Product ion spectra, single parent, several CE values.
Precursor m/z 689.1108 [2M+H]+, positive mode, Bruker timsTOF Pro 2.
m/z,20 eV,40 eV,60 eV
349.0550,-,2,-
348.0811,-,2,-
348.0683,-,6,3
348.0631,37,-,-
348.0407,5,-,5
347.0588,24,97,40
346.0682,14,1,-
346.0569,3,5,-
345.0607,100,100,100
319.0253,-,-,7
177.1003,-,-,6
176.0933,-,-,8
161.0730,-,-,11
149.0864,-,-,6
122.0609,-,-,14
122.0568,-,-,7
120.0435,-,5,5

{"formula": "C17H17BrN2O", "smiles": "Cc1ccc(C(=O)N(Cc2cccc(Br)c2)C2CC2)cn1", "name": "N-[(3-bromophenyl)methyl]-N-cyclopropyl-6-methylpyridine-3-carboxamide"}
